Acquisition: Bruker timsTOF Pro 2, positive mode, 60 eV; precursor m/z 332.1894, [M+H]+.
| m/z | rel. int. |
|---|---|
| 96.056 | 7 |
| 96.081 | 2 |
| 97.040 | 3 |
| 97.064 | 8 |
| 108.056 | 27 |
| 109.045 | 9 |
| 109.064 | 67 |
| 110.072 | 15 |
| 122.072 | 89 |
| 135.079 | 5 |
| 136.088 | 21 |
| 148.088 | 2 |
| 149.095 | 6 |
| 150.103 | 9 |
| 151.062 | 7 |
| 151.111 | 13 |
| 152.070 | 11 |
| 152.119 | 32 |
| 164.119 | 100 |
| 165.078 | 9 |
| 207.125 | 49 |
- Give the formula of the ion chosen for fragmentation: C17H23FN5O+
- What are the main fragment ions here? 207.125 C10H15N4O+, 152.070 C6H8N4O+, 110.072 C5H8N3+
- Deduce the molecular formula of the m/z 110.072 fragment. C5H8N3+
- Structurally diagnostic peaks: 109.045 = fluorobenzyl
- Which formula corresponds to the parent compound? C17H22FN5O
- What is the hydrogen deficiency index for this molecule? 9
- Connectivity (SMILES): N(Cc1ccccc1F)C(=O)NCCc1nnc2n1CCCCC2
